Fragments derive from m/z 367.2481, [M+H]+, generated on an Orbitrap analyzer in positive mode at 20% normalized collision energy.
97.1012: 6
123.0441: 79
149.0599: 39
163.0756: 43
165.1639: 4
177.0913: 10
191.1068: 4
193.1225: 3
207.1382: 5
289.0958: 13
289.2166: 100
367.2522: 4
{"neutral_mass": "366.2406", "formula": "C21H34O5", "class": "Lipids and lipid-like molecules > Fatty Acyls > Fatty alcohols", "groups": "ester, phenol, alcohol, benzene ring, long alkyl chain", "name": "[(2R,12S)-1-(3,5-dihydroxyphenyl)-12-hydroxytridecan-2-yl] acetate", "smiles": "CC(=O)OC(CCCCCCCCCC(C)O)Cc1cc(O)cc(O)c1"}
